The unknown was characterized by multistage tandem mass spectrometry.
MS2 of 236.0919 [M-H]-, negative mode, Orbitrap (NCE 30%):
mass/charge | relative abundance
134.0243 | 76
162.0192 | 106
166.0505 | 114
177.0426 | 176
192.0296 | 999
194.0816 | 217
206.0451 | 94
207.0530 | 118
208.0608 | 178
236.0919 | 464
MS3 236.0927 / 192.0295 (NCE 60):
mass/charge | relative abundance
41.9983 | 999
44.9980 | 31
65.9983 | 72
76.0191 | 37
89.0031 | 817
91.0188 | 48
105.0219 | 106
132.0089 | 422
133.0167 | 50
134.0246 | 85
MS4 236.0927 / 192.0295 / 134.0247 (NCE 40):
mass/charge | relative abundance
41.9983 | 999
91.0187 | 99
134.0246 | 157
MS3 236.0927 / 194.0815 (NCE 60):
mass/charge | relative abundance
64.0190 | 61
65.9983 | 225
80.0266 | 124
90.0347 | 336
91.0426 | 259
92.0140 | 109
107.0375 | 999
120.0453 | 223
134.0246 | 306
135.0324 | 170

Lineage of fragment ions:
C12H14NO4-, minus C3H8 gives C9H6NO4-, minus C2H2O2 gives C7H4NO2-
C12H14NO4-, minus C2H2O gives C10H12NO3-
- Predicted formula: C12H15NO4
- So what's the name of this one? Ethopabate
- SMILES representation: CCOc1cc(NC(C)=O)ccc1C(=O)OC
